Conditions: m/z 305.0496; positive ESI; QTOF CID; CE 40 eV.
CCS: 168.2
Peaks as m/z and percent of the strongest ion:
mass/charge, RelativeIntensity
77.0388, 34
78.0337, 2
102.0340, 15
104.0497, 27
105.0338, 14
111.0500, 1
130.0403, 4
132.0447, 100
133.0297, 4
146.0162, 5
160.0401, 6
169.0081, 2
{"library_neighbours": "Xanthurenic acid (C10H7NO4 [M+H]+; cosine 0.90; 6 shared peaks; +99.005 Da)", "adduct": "[M+H]+", "formula": "C15H10ClFN2O2", "rdbe": "11", "smiles": "O=C(Cc1noc2ccccc12)Nc1ccc(Cl)c(F)c1", "name": "2-(1,2-benzoxazol-3-yl)-N-(4-chloro-3-fluorophenyl)acetamide"}
